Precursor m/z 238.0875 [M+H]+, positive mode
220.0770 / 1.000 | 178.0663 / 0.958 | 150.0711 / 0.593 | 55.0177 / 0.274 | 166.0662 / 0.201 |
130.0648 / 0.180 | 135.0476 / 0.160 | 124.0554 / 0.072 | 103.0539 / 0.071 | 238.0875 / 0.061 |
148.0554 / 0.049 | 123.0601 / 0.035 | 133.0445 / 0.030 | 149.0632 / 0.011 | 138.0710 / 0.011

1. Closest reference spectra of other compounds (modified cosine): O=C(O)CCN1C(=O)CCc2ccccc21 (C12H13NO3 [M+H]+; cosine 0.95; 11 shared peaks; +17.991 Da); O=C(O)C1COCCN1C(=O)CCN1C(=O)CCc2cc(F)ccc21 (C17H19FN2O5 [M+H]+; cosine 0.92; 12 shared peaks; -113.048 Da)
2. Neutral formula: C12H12FNO3
3. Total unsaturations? 7
4. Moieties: carboxylic acid; lactam; benzene ring; aryl fluoride
5. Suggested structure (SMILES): O=C(O)CCN1C(=O)CCc2cc(F)ccc21
6. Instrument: Orbitrap ID-X
7. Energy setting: NCE 15/20/60 merged
